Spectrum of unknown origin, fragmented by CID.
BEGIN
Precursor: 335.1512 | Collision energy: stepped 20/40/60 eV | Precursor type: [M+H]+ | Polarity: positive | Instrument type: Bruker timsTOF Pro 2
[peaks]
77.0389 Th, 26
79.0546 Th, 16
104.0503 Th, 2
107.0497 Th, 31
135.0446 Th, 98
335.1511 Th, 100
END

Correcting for [M+H]+, the parent compound comes out at 335.1512 - 1.0073 = 334.1439 Da.
Mass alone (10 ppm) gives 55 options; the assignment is C19H18N4O2, error +2.8 ppm, RDBE 13.
Annotated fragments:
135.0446 C8H7O2+, loss of C11H12N4
107.0497 C7H7O+, loss of C12H12N4O
79.0546 C6H7+, loss of C13H12N4O2
77.0389 C6H5+, loss of C13H14N4O2; phenyl
Structure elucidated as Cc1ccc(C(=O)N2CCn3c(nnc3-c3ccccc3)C2)cc1O; its formula is C19H18N4O2.
